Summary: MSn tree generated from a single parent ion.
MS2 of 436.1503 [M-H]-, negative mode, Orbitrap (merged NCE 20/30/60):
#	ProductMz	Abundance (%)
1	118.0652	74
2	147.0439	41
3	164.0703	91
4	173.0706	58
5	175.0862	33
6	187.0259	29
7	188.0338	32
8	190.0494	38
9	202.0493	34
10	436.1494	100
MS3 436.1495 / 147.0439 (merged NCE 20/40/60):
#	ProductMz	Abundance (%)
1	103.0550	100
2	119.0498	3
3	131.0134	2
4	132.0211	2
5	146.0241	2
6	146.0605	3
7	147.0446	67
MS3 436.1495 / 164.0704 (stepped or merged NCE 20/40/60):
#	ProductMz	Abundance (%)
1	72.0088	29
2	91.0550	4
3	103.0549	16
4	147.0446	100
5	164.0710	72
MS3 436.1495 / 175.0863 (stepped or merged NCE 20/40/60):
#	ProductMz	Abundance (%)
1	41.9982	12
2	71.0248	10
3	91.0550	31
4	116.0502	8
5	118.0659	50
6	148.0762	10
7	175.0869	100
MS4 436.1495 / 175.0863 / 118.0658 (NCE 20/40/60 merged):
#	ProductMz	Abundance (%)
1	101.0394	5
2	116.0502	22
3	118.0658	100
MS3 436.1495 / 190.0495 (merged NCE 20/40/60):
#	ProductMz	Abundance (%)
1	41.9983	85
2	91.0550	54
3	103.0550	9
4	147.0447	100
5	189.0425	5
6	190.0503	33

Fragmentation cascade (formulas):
C23H22N3O6-, minus C13H11NO5 gives C10H11N2O-, minus C2H3NO gives C8H8N-
C23H22N3O6-, minus C13H14N2O3 gives C10H8NO3-
1. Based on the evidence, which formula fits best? C23H23N3O6
2. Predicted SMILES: COc1ccc(-c2ccc(=O)n(CC(=O)NC(Cc3ccccc3)C(=O)O)n2)cc1OC
